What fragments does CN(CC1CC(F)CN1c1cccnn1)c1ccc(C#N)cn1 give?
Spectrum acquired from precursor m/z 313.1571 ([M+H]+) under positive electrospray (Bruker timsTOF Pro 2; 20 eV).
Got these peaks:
SMALL PEAKS (below 5%): 134.0720 146.0718 172.0874 | MID-SIZE PEAKS (5-30%): 160.0875 180.0937 198.1032 | BIG PEAKS (above 30% of base peak): 293.1515 313.1579
CCS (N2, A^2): 171.3
